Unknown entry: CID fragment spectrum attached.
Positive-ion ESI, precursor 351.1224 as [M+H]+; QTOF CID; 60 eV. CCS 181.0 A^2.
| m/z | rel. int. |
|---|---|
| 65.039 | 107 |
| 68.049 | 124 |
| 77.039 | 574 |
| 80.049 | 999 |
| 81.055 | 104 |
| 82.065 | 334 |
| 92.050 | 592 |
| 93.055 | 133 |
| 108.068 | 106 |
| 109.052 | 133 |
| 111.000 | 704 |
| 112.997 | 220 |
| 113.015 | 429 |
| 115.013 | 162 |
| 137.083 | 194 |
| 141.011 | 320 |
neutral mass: 350.1146
precursor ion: C16H20ClN4O3+
fragments: 113.015 C6H6Cl+; 111.000 C6H4Cl+; 92.050 C6H6N+; 80.049 C5H6N+; 77.039 C6H5+
formula: C16H19ClN4O3
rdbe: 9
groups: amide, methoxy, benzene ring, pyrrolidine, aryl chloride
smiles: COC1CN(C(=O)CCOc2ccccc2Cl)CC1c1c[nH]nn1
name: 3-(2-chlorophenoxy)-1-[(3S,4S)-3-methoxy-4-(1H-1,2,3-triazol-4-yl)pyrrolidin-1-yl]propan-1-one
